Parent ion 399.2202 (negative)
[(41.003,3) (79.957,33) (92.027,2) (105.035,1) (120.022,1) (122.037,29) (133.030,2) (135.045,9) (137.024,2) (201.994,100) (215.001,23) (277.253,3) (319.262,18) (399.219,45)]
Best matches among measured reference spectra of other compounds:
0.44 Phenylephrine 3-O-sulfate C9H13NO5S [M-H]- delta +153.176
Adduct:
[M-H]-
Possible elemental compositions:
C21H36O5S (-2.2 ppm), C18H38Cl2N2O3 (+3.8 ppm), C17H38ClN2O4P (+4.3 ppm); 33 CHNOPSFCl formulas within 5 ppm
Best-fit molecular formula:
C21H36O5S
What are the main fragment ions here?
319.262 C21H35O2-, 215.001 C8H7O5S-, 201.994 C7H6O5S-, 135.045 C8H7O2-, 122.037 C7H6O2-, 79.957 O3S-
Name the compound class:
Organic sulfuric acids and derivatives / Arylsulfates
Compound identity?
Panosialin wA
2D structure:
C(CCCCCCCCCc1cc(O)cc(OS(=O)(=O)O)c1)CCC(C)C
Which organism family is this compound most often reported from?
Streptomycetaceae
Instrument:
Orbitrap ID-X, MSn scans merged into one pseudo-MS2
Energy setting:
merged NCE 20/40/60
